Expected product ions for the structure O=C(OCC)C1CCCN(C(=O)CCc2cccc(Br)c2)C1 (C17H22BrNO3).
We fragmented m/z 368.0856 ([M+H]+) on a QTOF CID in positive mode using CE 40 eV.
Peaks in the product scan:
strong (>30%): 84.0812 [C5H10N+] 112.0761 [C6H10NO+] 158.1180 [C8H16NO2+]
medium (5-30%): 101.0600 [C5H9O2+] 104.0624 [C8H8+] 129.0915 [C7H13O2+] 182.9807 [C8H8Br+]
Collision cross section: 169.5
